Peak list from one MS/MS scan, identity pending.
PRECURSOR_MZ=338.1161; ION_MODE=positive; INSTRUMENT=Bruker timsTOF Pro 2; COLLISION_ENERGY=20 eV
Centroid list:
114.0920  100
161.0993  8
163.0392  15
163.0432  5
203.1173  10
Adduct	[M+H-NH3]+
Formula	C17H23ClN2O4
Smiles	COCC1(C(N)=O)CCCN1C(=O)CCc1ccc(OC)c(Cl)c1
